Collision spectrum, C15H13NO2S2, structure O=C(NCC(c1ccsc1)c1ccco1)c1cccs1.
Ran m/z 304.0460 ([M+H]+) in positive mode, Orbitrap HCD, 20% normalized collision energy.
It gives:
large (> 30 %)	177.0368 [C10H9OS+]
medium (5–30 %)	128.0163 [C5H6NOS+] 110.9897 [C5H3OS+] 109.0105 [C6H5S+]
small (≤ 5 %)	93.0333 [C6H5O+] 149.0418 [C9H9S+] 236.0201 [C11H10NOS2+]
